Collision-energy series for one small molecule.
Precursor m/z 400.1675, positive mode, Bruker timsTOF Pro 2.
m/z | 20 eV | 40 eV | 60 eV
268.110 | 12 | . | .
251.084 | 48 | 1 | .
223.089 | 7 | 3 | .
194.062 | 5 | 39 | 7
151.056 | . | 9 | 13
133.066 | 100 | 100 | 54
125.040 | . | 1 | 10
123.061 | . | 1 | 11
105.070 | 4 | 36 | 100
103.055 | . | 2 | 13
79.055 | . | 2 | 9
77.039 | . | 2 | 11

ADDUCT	[M+H]+
FRAGMENTS	268.110 C12H15FN3O3+, 251.084 C12H12FN2O3+, 194.062 C10H9FNO2+, 151.056 C9H8FO+, 125.040 C7H6FO+, 123.061 C8H8F+, 105.070 C8H9+, 103.055 C8H7+
FORMULA	C21H22FN3O4
SMILES	O=C(CNC(=O)N1CCOc2cc(F)ccc2C1)NC1CCOc2ccccc21
